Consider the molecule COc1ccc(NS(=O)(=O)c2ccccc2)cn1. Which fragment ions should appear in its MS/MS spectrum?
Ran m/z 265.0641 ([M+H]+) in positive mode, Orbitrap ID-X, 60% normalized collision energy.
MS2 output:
[
109.0393 100.0 "C5H5N2O+"
82.0284 15.1
81.0444 12.4 "C4H5N2+"
124.0627 11.2 "C6H8N2O+"
54.0336 3.6
]
